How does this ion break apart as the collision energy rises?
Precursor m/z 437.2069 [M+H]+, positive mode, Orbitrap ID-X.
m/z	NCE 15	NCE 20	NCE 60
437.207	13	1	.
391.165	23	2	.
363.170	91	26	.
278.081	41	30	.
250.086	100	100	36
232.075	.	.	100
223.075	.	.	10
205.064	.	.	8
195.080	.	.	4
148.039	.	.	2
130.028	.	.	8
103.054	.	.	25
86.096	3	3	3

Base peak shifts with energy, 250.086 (C16H12NO2+) first, then 232.075 (C16H10NO+) at the top of the ramp.
Q: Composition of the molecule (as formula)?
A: C25H28N2O5
Q: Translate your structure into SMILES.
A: c1cccc2c1C(=O)N(C(Cc1ccccc1)C(=O)NC(CC(C)C)C(=O)OCC)C2=O
